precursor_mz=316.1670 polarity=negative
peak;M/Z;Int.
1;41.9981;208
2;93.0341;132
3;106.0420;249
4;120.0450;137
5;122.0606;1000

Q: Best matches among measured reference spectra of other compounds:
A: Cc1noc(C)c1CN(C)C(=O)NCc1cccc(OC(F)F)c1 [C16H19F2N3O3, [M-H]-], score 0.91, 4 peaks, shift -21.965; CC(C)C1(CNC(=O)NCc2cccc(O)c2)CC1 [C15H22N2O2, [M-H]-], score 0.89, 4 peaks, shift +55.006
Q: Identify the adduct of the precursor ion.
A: [M-H]-
Q: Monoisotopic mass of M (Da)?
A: 317.1739
Q: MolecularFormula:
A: C17H23N3O3
Q: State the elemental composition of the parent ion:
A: C17H22N3O3-
Q: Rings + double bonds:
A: 8
Q: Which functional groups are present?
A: amide; phenol; urea; benzene ring; piperidine
Q: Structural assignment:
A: O=C(NCc1cccc(O)c1)NC1CCN(C(=O)C2CC2)CC1
Q: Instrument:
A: Orbitrap ID-X
Q: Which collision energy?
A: NCE 60%
